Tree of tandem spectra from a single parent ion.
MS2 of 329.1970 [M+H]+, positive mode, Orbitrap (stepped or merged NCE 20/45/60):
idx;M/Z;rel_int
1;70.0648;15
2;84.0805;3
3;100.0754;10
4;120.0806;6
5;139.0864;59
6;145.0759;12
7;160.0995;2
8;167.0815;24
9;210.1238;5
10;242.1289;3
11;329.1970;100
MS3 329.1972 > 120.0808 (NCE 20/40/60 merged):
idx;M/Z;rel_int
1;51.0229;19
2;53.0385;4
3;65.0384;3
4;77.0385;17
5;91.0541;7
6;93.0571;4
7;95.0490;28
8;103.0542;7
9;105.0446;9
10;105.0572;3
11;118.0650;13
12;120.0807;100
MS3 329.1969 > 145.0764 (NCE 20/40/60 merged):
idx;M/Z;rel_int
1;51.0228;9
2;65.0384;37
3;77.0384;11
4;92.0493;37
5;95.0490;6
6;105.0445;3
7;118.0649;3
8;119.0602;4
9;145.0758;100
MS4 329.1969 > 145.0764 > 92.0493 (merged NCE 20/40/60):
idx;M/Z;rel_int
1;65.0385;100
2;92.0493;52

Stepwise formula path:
C18H25N4O2+ -(C10H15N3O2)-> C8H10N+
C18H25N4O2+ -(C9H16N2O2)-> C9H9N2+ -(C3H3N)-> C6H6N+
{"formula": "C18H24N4O2", "smiles": "O=C1C2CCCN2C(=O)N1CCN1CCN(c2ccccc2)CC1"}
